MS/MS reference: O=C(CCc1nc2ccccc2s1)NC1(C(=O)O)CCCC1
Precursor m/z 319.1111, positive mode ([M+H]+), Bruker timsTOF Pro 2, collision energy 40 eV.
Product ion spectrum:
peak_list = {190.033: (100, "C10H8NOS+"), 162.038: (55, "C9H8NS+"), 148.022: (49, "C8H6NS+"), 192.030: 6, 97.011: 5, 109.011: 4, 150.019: 3, 164.035: 3, 189.049: (2, "C10H9N2S+"), 84.081: (2, "C5H10N+")}
CCS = 173.5
